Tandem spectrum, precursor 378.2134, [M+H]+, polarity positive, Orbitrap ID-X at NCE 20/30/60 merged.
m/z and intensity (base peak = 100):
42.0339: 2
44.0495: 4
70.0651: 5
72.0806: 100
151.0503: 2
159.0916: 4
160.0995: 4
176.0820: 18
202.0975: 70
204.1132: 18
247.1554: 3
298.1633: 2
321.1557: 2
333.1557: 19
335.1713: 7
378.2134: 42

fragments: 333.1557 C16H21N4O4+, 204.1132 C11H14N3O+, 202.0975 C11H12N3O+, 176.0820 C9H10N3O+, 72.0806 C4H10N+
formula: C18H27N5O4
smiles: COC(=O)C1CN(C(=O)NCc2ccnc(N3CCN(C)CC3)c2)CCO1
